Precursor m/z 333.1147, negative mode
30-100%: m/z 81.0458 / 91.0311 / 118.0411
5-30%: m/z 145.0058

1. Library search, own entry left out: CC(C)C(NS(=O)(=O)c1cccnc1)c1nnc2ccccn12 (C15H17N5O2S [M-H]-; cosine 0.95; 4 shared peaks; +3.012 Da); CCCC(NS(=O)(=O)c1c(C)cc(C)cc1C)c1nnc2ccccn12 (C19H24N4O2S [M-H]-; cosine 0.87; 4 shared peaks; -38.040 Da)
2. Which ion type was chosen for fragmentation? [M-H]-
3. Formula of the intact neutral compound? C14H18N6O2S
4. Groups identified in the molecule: sulfonamide, pyridine, pyrazole
5. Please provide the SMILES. CC(C)C(NS(=O)(=O)c1cnn(C)c1)c1nnc2ccccn12
6. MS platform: Bruker timsTOF Pro 2
7. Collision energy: 60 eV
8. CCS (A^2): 171.8
